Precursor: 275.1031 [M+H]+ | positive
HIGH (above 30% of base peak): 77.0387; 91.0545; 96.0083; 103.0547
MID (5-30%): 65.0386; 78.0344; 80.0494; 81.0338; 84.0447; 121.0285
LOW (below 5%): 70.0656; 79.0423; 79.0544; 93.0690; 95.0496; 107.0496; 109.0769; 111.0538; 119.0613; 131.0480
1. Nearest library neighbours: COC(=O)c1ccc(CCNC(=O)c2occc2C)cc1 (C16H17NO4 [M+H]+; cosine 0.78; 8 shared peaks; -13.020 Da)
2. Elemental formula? C14H14N2O4
3. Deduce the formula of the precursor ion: C14H15N2O4+
4. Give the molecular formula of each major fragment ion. 96.0083 C4H2NO2+; 91.0545 C7H7+; 77.0387 C6H5+
5. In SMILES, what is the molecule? c1cc(C(=O)N(C)CC2COc3ccccc3O2)no1
6. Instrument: Bruker timsTOF Pro 2
7. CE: 60 eV
8. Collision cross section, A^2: 156.0
